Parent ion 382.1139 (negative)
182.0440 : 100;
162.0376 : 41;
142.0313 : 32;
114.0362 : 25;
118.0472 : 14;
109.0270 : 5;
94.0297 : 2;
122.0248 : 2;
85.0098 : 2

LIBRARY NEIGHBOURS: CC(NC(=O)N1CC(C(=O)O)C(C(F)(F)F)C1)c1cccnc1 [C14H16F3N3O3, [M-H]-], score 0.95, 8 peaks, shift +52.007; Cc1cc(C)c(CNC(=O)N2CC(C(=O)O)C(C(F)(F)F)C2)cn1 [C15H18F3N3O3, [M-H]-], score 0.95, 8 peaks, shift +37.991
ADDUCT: [M-H]-
CANDIDATE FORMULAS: C23H23Cl2N (+1.1 ppm), C16H16F3N5O3 (+1.7 ppm), C12H18N9O4P (-2.0 ppm), C13H22F5NO4S (+5.8 ppm), C15H26FNO5S2 (-6.4 ppm); 120 CHNOPSFCl formulas within 10 ppm
FORMULA: C16H16F3N5O3
FRAGMENTS: 182.0440 C6H7F3NO2-, 162.0376 C6H6F2NO2-, 142.0313 C6H5FNO2-, 118.0472 C5H6F2N-, 109.0270 C4H4F3-
RDBE: 10
SMILES: c1(CNC(=O)N2CC(C(=O)O)C(C(F)(F)F)C2)ncnn1-c1ccccc1
NAME: (3S,4S)-1-{[(1-phenyl-1H-1,2,4-triazol-5-yl)methyl]carbamoyl}-4-(trifluoromethyl)pyrrolidine-3-carboxylic acid
INSTRUMENT: Bruker timsTOF Pro 2
COLLISION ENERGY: 40 eV
CCS: 176.5
